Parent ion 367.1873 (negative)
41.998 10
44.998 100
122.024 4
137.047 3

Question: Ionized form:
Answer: [M+HCOO]-
Question: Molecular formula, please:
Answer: C17H26N2O4
Question: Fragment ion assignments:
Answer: 41.998 CNO-
Question: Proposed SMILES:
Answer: COc1ccc(NC(=O)NCC(O)C2CCCCC2)c(OC)c1
Question: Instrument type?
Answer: Orbitrap ID-X
Question: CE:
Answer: NCE 60%
